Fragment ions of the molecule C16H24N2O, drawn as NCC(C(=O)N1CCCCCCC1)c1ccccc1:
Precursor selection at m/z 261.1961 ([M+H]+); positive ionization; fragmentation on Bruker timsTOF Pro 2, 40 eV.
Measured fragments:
strong (>30%): 91.0547 [C7H7+] 112.1127 [C7H14N+] 114.1285 [C7H16N+]
medium (5-30%): 69.0704 [C5H9+] 84.0810 [C5H10N+] 95.0858 [C7H11+] 97.1015 [C7H13+] 103.0551 [C8H7+] 105.0704 [C8H9+] 119.0497 [C8H7O+] 120.0817 [C8H10N+] 140.1078 [C8H14NO+] 216.1750 [C15H22N+] 232.1698 [C15H22NO+] 244.1703 [C16H22NO+]
weak (<5%): 70.0652 [C4H8N+] 98.0609 [C5H8NO+] 98.0972 [C6H12N+] 131.0498 [C9H7O+]
